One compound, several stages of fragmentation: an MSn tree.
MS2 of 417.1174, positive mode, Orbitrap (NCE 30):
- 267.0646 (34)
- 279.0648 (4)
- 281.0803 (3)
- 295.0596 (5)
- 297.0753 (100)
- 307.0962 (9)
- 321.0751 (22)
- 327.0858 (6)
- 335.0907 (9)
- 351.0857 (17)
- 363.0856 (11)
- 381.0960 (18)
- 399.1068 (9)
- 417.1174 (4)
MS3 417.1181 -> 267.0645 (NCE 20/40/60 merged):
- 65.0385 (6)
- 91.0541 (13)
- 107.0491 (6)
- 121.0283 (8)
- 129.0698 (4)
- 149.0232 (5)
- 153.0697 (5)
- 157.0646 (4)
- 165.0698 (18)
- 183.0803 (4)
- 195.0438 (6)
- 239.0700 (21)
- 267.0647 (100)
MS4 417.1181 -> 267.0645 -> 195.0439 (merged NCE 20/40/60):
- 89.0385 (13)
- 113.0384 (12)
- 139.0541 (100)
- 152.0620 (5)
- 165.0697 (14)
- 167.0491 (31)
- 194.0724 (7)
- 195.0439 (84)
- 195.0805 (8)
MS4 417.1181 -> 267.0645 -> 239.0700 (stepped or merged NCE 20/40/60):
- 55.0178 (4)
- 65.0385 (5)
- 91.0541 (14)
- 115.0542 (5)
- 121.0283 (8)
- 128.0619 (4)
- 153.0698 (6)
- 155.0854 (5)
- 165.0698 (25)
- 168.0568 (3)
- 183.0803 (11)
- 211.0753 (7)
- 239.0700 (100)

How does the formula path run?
C21H21O9+ -(C5H10O5)-> C16H11O4+ -(CO)-> C15H11O3+
Question: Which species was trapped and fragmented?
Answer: [M+H]+
Question: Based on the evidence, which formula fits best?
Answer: C21H20O9
Question: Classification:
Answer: Isoflavonoid C-glycosides
Question: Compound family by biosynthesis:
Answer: Shikimates and Phenylpropanoids; Isoflavonoids; Isoflavones
Question: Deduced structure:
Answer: O=c1c(-c2ccc(O)cc2)coc2c(C3OC(CO)C(O)C(O)C3O)c(O)ccc12
Question: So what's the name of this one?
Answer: Puerarin
Question: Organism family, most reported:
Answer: Fabaceae
